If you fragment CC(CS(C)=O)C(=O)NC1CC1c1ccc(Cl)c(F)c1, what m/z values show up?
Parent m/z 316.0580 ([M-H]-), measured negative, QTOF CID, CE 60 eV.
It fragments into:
Major [30-100%]: 73.0122, 108.9850, 128.9904
Moderate [5-30%]: 127.0416, 96.0448, 91.0543, 107.0501, 140.0506, 126.0333, 101.0398, 91.0572, 148.0577
